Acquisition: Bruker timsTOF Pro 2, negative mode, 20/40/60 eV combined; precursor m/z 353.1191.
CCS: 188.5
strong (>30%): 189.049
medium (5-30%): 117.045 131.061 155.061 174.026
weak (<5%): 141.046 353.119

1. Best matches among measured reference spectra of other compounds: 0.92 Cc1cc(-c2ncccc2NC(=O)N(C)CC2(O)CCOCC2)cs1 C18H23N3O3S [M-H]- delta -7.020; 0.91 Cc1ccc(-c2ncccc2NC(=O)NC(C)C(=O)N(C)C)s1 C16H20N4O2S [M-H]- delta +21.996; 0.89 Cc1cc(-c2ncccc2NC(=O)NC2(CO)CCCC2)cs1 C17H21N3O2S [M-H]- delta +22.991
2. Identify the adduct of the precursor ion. [M-H]-
3. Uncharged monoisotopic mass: 354.1263
4. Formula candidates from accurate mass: C11H17F3N6O4 (+0.1 ppm), C17H18N6OS (+0.3 ppm), C19H19ClN4O (+4.6 ppm), C14H24FO7P (+5.7 ppm); 89 CHNOPSFCl formulas within 10 ppm
5. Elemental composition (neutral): C17H18N6OS
6. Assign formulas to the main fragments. 189.049 C10H9N2S-, 174.026 C9H6N2S-
7. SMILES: Cc1cc(-c2ncccc2NC(=O)NC2CCc3ncnn3C2)cs1
